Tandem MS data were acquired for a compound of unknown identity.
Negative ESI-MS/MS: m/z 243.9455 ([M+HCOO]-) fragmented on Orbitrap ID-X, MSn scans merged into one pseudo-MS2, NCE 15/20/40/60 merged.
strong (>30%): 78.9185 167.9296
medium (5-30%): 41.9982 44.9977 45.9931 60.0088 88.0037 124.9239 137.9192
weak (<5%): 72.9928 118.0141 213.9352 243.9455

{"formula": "C3H6BrNO4", "smiles": "O=[N+]([O-])C(Br)(CO)CO", "name": "bronopol"}
